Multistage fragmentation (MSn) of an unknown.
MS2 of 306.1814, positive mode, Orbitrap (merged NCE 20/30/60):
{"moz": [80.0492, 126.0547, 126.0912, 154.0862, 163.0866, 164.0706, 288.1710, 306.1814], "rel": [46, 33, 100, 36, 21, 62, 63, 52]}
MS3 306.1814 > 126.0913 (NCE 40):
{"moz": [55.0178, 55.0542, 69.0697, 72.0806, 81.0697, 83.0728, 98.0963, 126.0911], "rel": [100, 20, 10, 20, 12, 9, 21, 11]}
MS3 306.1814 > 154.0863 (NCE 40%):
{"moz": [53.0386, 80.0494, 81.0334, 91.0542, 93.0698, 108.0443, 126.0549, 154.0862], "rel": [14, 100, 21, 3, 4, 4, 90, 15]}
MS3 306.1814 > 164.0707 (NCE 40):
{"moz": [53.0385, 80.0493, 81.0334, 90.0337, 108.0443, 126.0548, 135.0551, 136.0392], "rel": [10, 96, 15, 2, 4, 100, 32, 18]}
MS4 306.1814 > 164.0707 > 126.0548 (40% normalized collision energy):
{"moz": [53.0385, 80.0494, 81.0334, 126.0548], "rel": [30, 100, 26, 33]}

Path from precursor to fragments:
C16H24N3O3+ -(C9H12N2O2)-> C7H12NO+
C16H24N3O3+ -(C8H12N2O)-> C8H12NO2+
C16H24N3O3+ -(C7H14N2O)-> C9H10NO2+ -(C3H2)-> C6H8NO2+
{"adduct": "[M+H]+", "formula": "C16H23N3O3", "smiles": "CCOc1cccc(CC(=O)NC2CCC(=O)NC2(C)C)n1"}
